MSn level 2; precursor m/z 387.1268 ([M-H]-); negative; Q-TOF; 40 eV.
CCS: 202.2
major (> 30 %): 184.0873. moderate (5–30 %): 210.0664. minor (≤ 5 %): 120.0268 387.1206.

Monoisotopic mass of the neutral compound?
388.1336
Which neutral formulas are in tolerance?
C22H17FN4O2 (+1.3 ppm), C13H24Cl2F2N6O (-4.1 ppm), C16H19F3N4O4 (-4.5 ppm), C16H30ClFO3S2 (+8.2 ppm), C15H30FO4PS2 (+8.7 ppm); 133 CHNOPSFCl formulas within 10 ppm
Formula:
C22H17FN4O2
Which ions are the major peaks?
210.0664 C12H8N3O-, 184.0873 C11H10N3-
Candidate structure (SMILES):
O=C(Cc1coc(-c2ccc(F)cc2)n1)Nc1ccccc1Nc1ccncc1
